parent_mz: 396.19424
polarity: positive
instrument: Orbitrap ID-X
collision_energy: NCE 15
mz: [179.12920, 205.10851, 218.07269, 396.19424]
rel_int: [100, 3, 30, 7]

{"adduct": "[M+H]+", "neutral_mass": "395.1870", "candidate_formulas": "C20H22FN7O (-0.1 ppm), C22H25F4NO (-0.7 ppm), C21H30ClNO4 (+1.6 ppm), C12H26FN9O3S (+1.6 ppm), C17H31F2N3OS2 (-1.8 ppm); 39 CHNOPSFCl formulas within 5 ppm", "formula": "C20H22FN7O", "fragments": "218.07269 C11H9FN3O+; 179.12920 C9H15N4+", "smiles": "Cc1cc(NC(=O)N2CCCC(c3ccnc(N)n3)C2)nn1-c1cccc(F)c1"}
